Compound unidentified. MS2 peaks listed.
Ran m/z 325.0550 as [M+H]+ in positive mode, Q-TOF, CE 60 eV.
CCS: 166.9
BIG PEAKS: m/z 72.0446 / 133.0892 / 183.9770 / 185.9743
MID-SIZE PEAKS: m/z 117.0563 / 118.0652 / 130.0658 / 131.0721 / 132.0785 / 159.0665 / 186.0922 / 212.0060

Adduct [M+H]+ -> M = 325.0550 - 1.0073 = 324.0477 Da
Elemental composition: C14H17BrN2O2, +1.2 ppm, RDBE 7.
Consistent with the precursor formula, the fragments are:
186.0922 C12H12NO+, loss of C2H6BrNO
133.0892 C9H11N+, loss of C5H7BrNO2
132.0785 C9H10N+, loss of C5H8BrNO2
131.0721 C9H9N+, loss of C5H9BrNO2
72.0446 C3H6NO+, loss of C11H12BrNO
Bond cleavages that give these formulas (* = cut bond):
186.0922 *CCC(=O)N1CCCc2cc(*)ccc21
133.0892 *c1ccc2c(c1)CCCN2*
132.0785 *c1ccc2c(c1)CCCN2*
131.0721 *c1ccc2c(c1)CCCN2*
The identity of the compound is CC(=O)NCCC(=O)N1CCCc2cc(Br)ccc21, formula C14H17BrN2O2.
